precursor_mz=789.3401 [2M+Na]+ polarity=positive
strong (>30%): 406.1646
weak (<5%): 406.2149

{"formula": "C20H22FN5O2", "fragments": "406.1646 C20H22FN5NaO2+", "instrument": "Bruker timsTOF Pro 2", "collision_energy": "20/40/60 eV combined", "ccs": "286.5"}
